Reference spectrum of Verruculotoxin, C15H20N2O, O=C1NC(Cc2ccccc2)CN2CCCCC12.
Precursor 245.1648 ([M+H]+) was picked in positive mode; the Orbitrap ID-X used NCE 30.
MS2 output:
84.0807 50
91.0542 4
117.0699 7
134.0964 10
200.1435 5
217.1701 100
245.1651 6
